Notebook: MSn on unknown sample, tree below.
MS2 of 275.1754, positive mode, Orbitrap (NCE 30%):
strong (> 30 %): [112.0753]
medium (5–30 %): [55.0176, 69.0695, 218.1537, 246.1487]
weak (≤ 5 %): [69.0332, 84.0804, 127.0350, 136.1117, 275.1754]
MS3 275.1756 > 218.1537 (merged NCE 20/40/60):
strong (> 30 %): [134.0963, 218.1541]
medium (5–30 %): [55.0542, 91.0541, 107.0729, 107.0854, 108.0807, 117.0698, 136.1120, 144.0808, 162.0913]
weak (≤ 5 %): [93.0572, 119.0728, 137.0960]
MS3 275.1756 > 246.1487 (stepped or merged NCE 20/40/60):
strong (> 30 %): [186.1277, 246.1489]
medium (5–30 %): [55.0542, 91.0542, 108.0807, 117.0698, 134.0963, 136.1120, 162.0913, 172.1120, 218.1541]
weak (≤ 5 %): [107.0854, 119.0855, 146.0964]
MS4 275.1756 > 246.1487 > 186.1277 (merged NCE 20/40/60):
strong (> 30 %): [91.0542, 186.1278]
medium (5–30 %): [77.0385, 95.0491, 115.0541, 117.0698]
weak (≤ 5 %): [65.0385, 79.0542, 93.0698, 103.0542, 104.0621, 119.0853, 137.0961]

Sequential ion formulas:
C16H23N2O2+ -(C2H3NO)-> C14H20NO+
C16H23N2O2+ -(CH3N)-> C15H20NO2+ -(C2H4O2)-> C13H16N+
Adduct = [M+H]+
Formula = C16H22N2O2
Smiles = N(C(=O)C1(C)CCC(=O)NC1)c1ccc(C)c(CC)c1
